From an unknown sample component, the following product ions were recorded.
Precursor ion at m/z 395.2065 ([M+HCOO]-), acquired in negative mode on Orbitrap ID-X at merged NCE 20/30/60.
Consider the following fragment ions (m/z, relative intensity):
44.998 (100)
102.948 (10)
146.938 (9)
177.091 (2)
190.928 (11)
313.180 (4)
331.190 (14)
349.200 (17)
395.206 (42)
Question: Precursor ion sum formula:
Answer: C21H31O7-
Question: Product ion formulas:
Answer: 349.200 C20H29O5-, 331.190 C20H27O4-, 313.180 C20H25O3-
Question: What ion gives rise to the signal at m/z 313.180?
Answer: C20H25O3-
Question: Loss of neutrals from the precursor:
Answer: CH2O2 (formic acid from the adduct) to 349.200
Question: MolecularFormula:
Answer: C20H30O5
Question: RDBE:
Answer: 6
Question: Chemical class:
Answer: Lipids and lipid-like molecules > Prenol lipids > Diterpenoids
Question: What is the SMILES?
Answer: C(O)C12C(O)CCC(C)(C)C1CC(O)C13C(=O)C(=C)C(CCC21)C3O
Question: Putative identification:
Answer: kamebakaurin
Question: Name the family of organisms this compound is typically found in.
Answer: Lamiaceae
